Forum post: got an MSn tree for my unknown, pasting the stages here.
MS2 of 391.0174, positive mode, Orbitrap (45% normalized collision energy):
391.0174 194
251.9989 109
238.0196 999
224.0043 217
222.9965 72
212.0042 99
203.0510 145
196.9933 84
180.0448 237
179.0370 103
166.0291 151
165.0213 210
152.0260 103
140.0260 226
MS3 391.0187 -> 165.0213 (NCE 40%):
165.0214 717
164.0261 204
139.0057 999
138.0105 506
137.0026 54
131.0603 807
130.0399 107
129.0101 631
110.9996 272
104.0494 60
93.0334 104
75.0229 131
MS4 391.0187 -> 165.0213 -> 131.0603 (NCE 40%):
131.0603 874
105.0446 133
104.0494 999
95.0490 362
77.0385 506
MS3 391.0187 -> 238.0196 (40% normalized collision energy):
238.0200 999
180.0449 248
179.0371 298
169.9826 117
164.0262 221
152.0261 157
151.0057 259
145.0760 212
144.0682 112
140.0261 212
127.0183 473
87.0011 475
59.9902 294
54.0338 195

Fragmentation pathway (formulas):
C17H13Cl2N4OS+ -(C9H7ClN2OS)-> C8H6ClN2+
C17H13Cl2N4OS+ -(C7H4ClNO)-> C10H9ClN3S+
Question: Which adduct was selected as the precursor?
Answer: [M+H]+
Question: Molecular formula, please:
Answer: C17H12Cl2N4OS
Question: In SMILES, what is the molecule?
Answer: O=C1CN2NC(=S)N(c3ccc(Cl)cc3)C2=CN1c1ccc(Cl)cc1
